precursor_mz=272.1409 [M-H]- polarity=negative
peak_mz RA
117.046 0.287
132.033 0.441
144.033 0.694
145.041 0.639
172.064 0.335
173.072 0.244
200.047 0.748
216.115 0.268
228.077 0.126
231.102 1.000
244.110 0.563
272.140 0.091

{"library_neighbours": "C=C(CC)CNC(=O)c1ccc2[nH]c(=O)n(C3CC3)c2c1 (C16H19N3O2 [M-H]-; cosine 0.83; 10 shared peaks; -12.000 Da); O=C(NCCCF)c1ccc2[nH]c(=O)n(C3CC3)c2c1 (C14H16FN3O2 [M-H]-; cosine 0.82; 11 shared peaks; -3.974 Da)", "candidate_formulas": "C8H19N9S (-0.9 ppm), C15H19N3O2 (+1.6 ppm), C10H22F3N3S (-1.7 ppm), C12H23ClF3N (+3.9 ppm), C9H21F2N3O4 (-6.7 ppm); 12 CHNOPSFCl formulas within 10 ppm", "formula": "C15H19N3O2", "fragments": "244.110 C13H14N3O2-; 231.102 C12H13N3O2-; 200.047 C10H6N3O2-; 145.041 C8H5N2O-; 144.033 C8H4N2O-", "smiles": "CC(C)CNC(=O)c1ccc2[nH]c(=O)n(C3CC3)c2c1", "name": "3-cyclopropyl-N-(2-methylpropyl)-2-oxo-2,3-dihydro-1H-1,3-benzodiazole-5-carboxamide", "instrument": "Bruker timsTOF Pro 2", "collision_energy": "40 eV", "ccs": "173.8"}
